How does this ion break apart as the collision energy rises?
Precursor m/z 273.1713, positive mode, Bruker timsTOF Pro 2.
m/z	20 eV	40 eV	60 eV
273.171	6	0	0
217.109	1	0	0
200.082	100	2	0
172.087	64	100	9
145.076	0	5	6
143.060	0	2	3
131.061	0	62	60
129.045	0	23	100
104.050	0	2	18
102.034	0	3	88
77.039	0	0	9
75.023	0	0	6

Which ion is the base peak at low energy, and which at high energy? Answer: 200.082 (C11H10N3O+) and 129.045 (C8H5N2+), respectively.
{"adduct": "[M+H]+", "fragments": "200.082 C11H10N3O+; 172.087 C10H10N3+; 131.061 C8H7N2+; 129.045 C8H5N2+", "formula": "C15H20N4O", "smiles": "CN(CC(=O)NC(C)(C)C)c1cnc2ccccc2n1"}
